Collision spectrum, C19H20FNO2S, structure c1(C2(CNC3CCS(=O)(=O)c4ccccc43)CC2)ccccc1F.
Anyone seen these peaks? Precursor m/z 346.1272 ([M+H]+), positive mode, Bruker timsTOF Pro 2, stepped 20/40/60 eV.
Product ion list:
346.1277 Th, 41 [C19H21FNO2S+];
181.0324 Th, 9 [C9H9O2S+];
149.0766 Th, 100 [C10H10F+];
135.0267 Th, 8 [C8H7S+];
134.0532 Th, 10 [C9H7F+];
129.0703 Th, 8 [C10H9+];
121.0452 Th, 15 [C8H6F+];
117.0696 Th, 9 [C9H9+];
116.0622 Th, 17 [C9H8+];
115.0545 Th, 10 [C9H7+];
109.0451 Th, 75 [C7H6F+];
91.0542 Th, 8 [C7H7+]
